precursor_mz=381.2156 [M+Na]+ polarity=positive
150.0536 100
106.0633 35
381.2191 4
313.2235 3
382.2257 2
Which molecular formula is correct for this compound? C21H30N2O3. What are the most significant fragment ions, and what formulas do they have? 150.0536 C6H9NNaO2+; 106.0633 C5H9NNa+. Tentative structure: Cc1ccc(CCC2CCN(C(=O)CN3CCCC3C(=O)O)CC2)cc1. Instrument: Bruker timsTOF Pro 2. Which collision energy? 40 eV. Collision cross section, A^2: 204.8.
